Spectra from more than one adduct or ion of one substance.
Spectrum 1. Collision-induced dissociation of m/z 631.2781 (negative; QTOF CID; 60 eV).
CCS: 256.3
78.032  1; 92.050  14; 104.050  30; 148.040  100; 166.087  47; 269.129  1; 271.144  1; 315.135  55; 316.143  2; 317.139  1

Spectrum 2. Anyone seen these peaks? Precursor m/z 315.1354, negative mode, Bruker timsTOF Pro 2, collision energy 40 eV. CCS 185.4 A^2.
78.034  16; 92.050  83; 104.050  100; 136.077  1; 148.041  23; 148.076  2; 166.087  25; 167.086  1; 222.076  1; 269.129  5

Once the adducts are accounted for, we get 316.1427 from 631.2781 as [2M-H]-, 316.1427 from 315.1354 as [M-H]-.
Formula: C17H20N2O4
Fragments: from the [M-H]- precursor, 166.087 C9H12NO2-, 148.041 C8H6NO2-, 104.050 C7H6N-, 92.050 C6H6N-, 78.034 C5H4N-
Smiles: O1CC2CC2(C(=O)NC(Cc2ccncc2)C(=O)O)C12CCC2
